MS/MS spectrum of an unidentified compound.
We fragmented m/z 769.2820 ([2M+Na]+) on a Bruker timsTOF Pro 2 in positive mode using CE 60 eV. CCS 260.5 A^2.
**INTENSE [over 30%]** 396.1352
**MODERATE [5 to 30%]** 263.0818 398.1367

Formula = C19H23N3O3S
Smiles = O=C(NCc1ccccc1)N1CCCN(S(=O)(=O)c2ccccc2)CC1
